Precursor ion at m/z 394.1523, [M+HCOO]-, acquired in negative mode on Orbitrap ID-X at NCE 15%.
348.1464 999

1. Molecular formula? C19H19N5O2
2. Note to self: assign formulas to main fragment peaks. 348.1464 C19H18N5O2-
3. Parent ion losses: CH2O2 (formic acid from the adduct) to 348.1464
4. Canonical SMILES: CC(C)C(=O)Nc1cccc(NC(=O)c2cccc(-c3ncn[nH]3)c2)c1
